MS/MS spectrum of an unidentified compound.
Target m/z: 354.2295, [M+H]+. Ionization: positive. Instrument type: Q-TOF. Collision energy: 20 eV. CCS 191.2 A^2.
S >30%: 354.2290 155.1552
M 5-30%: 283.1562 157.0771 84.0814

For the [M+H]+ case the neutral comes to 354.2295 - 1.0073 = 353.2222 Da.
Formula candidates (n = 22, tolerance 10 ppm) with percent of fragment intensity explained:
C12H29ClFN9 +1.1 ppm, 94%
C20H27N5O +1.9 ppm, 100%
C18H32N3O2P -2.8 ppm, 94%
C19H32ClN3O -3.3 ppm, 94%
C15H27F4N5 +5.6 ppm, 94%
Fragment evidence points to C20H27N5O; deviation +1.9 ppm, 10 rings plus double bonds.
Product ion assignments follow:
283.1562 C16H19N4O+, loss of pyrrolidine (C4H9N)
157.0771 C10H9N2+, loss of C10H19N3O
155.1552 C9H19N2+, loss of C11H9N3O
84.0814 C5H10N+, loss of C15H18N4O
Fragment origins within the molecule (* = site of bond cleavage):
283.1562 *CC1CCCN1C(=O)NCc1cnn(-c2ccccc2)c1
157.0771 *Cc1cnn(-c2ccccc2)c1
155.1552 *N1CCCC1CN1CCCC1
84.0814 *CN1CCCC1
These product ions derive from O=C(NCc1cnn(-c2ccccc2)c1)N1CCCC1CN1CCCC1, molecular formula C20H27N5O.
